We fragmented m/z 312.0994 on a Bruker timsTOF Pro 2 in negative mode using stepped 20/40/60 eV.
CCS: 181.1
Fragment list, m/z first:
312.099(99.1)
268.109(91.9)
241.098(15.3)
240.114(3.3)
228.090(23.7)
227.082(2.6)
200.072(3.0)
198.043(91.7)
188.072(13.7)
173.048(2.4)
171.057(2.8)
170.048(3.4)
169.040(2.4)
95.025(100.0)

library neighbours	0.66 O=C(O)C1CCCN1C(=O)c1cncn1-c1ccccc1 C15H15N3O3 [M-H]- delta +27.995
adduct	[M-H]-
neutral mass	313.1063
candidate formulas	C16H15N3O4 (+1.3 ppm), C11H18F3N3O2S (-1.6 ppm), C14H17F2N3OS (+2.0 ppm), C14H14F3N3O2 (+9.2 ppm); 45 CHNOPSFCl formulas within 10 ppm
formula	C16H15N3O4
smiles	O=C(O)C1CCCN1C(=O)c1cccc(Oc2cnccn2)c1
